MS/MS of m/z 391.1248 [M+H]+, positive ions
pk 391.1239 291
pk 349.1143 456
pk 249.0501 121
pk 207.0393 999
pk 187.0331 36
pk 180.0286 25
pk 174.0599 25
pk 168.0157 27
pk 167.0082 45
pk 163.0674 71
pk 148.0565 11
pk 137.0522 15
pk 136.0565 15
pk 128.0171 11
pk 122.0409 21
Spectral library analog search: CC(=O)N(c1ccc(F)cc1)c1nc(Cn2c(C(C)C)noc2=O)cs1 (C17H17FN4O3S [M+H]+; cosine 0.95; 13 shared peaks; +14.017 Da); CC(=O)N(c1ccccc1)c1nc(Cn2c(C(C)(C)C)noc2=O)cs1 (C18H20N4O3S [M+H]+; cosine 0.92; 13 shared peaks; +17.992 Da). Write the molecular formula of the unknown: C18H19FN4O3S. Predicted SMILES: CC(=O)N(c1nc(Cn2c(C(C)(C)C)noc2=O)cs1)c1ccccc1F. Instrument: Bruker timsTOF Pro 2. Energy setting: 20/40/60 eV combined. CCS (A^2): 184.4.
